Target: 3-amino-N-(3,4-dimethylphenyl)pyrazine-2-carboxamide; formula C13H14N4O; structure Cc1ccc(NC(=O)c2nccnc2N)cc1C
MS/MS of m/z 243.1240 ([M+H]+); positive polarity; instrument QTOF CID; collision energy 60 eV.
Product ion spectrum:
strong (>30%): 94.0408 [C4H4N3+] 67.0294 77.0389 [C6H5+]
medium (5-30%): 79.0546 103.0548 [C8H7+] 106.0656 [C7H8N+] 120.0812 [C8H10N+] 105.0707 [C8H9+] 208.0752 [C12H8N4+] 209.0832 [C12H9N4+]
weak (<5%): 182.0710 [C11H8N3+]
